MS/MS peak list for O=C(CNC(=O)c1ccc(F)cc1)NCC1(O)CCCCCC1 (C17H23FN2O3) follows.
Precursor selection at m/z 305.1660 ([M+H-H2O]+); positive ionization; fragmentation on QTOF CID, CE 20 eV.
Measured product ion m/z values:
(180.047 1.000) [C9H7FNO2+]; (126.128 0.554) [C8H16N+]; (109.102 0.416) [C8H13+]; (123.025 0.287) [C7H4FO+]; (152.052 0.280) [C8H7FNO+]; (305.166 0.158) [C17H22FN2O2+]; (197.073 0.103) [C9H10FN2O2+]
CCS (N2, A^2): 179.9
